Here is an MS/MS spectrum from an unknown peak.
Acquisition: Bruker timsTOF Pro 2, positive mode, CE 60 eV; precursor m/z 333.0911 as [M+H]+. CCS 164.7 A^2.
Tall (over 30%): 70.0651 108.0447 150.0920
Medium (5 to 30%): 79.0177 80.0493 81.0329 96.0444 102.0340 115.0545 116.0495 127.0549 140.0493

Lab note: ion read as [M+H]+, so M = 333.0911 - 1.0073 = 332.0838 Da.
formula_candidates=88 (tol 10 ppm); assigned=C16H16N2O4S; error=+2.2 ppm; rdbe=10
The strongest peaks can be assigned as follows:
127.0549 C10H7+, loss of C6H10N2O4S
116.0495 C8H6N+, loss of C8H11NO4S
102.0340 C7H4N+, loss of C9H13NO4S
81.0329 C5H5O+, loss of C11H12N2O3S
79.0177 C5H3O+, loss of C11H14N2O3S
70.0651 C4H8N+, loss of C12H9NO4S; pyrrolinium (proline/pyrrolidine immonium)
Explained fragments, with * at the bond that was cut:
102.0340 *c1cccc(C#N)c1
81.0329 *Cc1ccc(*)o1
79.0177 *Cc1ccc(*)o1
70.0651 *N1CCCC1
Conclusion: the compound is N#Cc1cccc(OCc2ccc(S(=O)(=O)N3CCCC3)o2)c1, formula C16H16N2O4S.
